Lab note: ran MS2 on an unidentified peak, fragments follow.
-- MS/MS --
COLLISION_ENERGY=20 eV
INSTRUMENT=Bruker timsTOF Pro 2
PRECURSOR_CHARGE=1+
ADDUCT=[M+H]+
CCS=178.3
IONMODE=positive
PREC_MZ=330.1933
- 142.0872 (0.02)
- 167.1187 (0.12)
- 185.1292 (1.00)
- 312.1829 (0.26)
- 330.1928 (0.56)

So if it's [M+H]+, the molecule itself is 330.1933 - 1.0073 = 329.1860 Da.
Candidate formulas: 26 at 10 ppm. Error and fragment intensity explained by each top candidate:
C14H24FN5O3 -0.9 ppm, 100%
C15H28N3O3P -2.4 ppm, 100%
C17H23N5O2 +2.6 ppm, 100%
C16H28ClN3O2 -3.0 ppm, 100%
C14H27N5O2S -7.7 ppm, 100%
Rather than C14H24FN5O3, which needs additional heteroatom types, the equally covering C17H23N5O2 is selected (+2.6 ppm, RDBE 9).
Interpreting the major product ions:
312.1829 C17H22N5O+, loss of water (H2O)
185.1292 C9H17N2O2+, loss of C8H7N3
167.1187 C9H15N2O+, loss of C8H9N3O
Suggested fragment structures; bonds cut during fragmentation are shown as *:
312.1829 *C1(CC(=O)NC)CCCN(Cc2ncnn2-c2ccccc2)C1
185.1292 *CN1CCCC(O)(CC(=O)NC)C1
167.1187 *CN1CCCC(*)(CC(=O)NC)C1
So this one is 2-{3-hydroxy-1-[(1-phenyl-1H-1,2,4-triazol-5-yl)methyl]piperidin-3-yl}-N-methylacetamide, C17H23N5O2, with SMILES CNC(=O)CC1(O)CCCN(Cc2ncnn2-c2ccccc2)C1.
